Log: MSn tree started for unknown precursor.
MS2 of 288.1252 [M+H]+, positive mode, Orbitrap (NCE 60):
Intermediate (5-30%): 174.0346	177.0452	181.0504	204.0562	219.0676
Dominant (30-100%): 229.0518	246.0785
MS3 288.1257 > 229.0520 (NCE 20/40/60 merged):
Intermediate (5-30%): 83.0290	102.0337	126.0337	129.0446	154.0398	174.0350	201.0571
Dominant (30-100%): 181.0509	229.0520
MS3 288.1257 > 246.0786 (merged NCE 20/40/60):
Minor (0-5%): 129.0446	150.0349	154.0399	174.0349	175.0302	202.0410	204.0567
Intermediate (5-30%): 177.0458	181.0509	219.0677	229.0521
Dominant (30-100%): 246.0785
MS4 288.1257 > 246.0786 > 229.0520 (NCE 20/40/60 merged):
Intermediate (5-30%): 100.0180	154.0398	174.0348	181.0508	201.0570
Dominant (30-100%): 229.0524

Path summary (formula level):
C14H15FN5O+ -(C3H9N)-> C11H6FN4O+
C14H15FN5O+ -(C3H6)-> C11H9FN5O+ -(H3N)-> C11H6FN4O+
1. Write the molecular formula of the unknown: C14H14FN5O
2. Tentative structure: CC(C)Oc1ccc(-c2[nH]nc3ncnc(N)c23)cc1F
